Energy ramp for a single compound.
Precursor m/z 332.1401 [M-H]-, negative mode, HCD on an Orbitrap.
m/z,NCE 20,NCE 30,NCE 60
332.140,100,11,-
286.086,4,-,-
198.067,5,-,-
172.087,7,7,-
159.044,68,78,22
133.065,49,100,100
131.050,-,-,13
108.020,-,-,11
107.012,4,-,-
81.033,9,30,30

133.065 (C9H9O-) becomes the base peak at high energy, while 332.140 (C20H18N3O2-) holds that role at low energy.
Question: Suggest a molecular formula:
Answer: C20H19N3O2
Question: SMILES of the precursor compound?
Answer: c1c(NC(=O)C2CCOc3ccccc32)cnn1Cc1ccccc1
